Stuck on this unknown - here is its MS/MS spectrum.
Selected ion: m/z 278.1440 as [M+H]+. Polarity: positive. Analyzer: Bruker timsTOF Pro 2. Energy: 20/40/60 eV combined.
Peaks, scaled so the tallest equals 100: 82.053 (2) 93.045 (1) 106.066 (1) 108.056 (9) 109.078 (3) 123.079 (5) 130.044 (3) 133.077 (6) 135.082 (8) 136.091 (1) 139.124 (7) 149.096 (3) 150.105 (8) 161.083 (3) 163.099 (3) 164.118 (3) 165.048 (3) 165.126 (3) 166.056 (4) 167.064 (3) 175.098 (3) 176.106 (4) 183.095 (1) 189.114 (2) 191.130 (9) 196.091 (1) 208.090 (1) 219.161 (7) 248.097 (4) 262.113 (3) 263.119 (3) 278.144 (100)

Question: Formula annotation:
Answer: C13H19N5S
Question: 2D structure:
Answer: c1(Sc2nnc(CC)[nH]2)cc(C)nc(C(C)(C)C)n1
